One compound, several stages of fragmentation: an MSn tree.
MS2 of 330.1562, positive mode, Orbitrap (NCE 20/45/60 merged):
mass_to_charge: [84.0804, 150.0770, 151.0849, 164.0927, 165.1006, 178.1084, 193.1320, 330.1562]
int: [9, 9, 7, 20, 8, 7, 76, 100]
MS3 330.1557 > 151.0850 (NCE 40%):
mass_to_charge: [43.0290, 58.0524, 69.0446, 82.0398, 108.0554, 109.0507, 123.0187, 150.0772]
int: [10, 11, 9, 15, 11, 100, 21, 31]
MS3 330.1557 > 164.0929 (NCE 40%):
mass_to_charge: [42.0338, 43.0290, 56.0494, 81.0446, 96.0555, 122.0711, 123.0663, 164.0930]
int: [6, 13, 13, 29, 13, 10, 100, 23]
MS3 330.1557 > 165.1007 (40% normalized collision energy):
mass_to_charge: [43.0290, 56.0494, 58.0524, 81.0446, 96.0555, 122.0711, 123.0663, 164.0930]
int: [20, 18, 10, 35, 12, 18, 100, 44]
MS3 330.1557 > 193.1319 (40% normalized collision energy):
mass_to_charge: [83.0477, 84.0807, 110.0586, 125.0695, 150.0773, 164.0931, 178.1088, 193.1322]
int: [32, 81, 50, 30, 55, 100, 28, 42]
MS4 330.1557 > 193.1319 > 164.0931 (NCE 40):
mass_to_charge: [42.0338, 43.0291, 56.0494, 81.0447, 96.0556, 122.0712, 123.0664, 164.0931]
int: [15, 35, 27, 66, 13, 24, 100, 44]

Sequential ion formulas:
C16H20N5O3+ -(C10H11O3)-> C6H9N5+
C16H20N5O3+ -(C9H10O3)-> C7H10N5+
C16H20N5O3+ -(C9H9O3)-> C7H11N5+
C16H20N5O3+ -(C7H5O3)-> C9H15N5+ -(C2H5)-> C7H10N5+
1. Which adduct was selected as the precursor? [M+H]+
2. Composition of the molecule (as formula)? C16H19N5O3
3. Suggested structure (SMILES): Nc1nc(COc2ccc3c(c2)OCO3)nc(N2CCCCC2)n1
